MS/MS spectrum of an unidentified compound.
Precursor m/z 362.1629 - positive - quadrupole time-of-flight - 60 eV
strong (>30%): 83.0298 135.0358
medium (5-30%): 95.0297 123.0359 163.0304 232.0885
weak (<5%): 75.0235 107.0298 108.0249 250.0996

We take [M+H]+, so the intact neutral weighs 362.1629 - 1.0073 = 361.1556 Da.
For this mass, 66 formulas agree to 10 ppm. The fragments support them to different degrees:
C17H20FN5O3 +1.7 ppm, 100%
C11H21FN9O2P +4.5 ppm, 100%
C15H17F2N9 -5.2 ppm, 88%
Parsimony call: C17H20FN5O3 (+1.7 ppm, RDBE 10) beats C11H21FN9O2P, which covers the fragments equally but needs more heteroatom kinds.
Explained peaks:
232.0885 C12H11FN3O+, loss of C5H10N2O2
95.0297 C6H4F+, loss of C11H17N5O3
Putative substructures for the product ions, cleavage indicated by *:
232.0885 *C(=O)c1nc(CCC)n(-c2ccccc2F)n1
95.0297 *c1ccccc1F
So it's CCCc1nc(C(=O)N2CCOC(C(N)=O)C2)nn1-c1ccccc1F, which fits C17H20FN5O3.
